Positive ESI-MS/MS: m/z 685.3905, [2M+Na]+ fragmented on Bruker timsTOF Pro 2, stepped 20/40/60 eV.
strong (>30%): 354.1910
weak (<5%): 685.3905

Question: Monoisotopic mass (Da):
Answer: 331.2008
Question: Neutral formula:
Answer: C17H25N5O2
